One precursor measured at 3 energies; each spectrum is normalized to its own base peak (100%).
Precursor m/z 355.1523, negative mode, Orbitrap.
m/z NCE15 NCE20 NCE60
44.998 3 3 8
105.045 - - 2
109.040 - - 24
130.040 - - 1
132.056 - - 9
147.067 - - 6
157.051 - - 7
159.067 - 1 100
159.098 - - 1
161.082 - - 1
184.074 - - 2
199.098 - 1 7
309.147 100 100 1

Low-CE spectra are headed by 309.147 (C16H17N6O-); high-CE spectra are headed by 159.067 (C8H7N4-).
- Which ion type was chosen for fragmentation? [M+HCOO]-
- Determine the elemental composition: C16H18N6O
- Propose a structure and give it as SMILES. c1(N2CC(Cn3nc(C)ccc3=O)C2)ncnc2cc(C)[nH]c12
- What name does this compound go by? 6-methyl-2-[(1-{6-methyl-5H-pyrrolo[3,2-d]pyrimidin-4-yl}azetidin-3-yl)methyl]-2,3-dihydropyridazin-3-one
